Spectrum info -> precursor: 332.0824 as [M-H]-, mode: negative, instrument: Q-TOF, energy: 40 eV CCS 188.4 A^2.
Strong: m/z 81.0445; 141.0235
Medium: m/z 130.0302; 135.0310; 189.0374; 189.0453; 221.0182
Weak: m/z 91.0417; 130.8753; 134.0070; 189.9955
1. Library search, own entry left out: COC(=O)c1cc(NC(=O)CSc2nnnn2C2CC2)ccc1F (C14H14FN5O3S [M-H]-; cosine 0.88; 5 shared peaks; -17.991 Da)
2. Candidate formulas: C14H15N5O3S (+0.3 ppm), C8H18Cl2FN7O2 (+4.1 ppm), C11H13F6N3O2 (-4.6 ppm); 71 CHNOPSFCl formulas within 10 ppm
3. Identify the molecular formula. C14H15N5O3S
4. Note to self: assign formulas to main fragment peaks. 189.9955 C9H4NO2S-; 141.0235 C4H5N4S-; 134.0070 C7H4NS-; 130.0302 C8H4NO-
5. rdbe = 10
6. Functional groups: ester; amide; methoxy; thioether; benzene ring
7. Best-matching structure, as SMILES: COC(=O)c1cccc(NC(=O)CSc2nnnn2C2CC2)c1
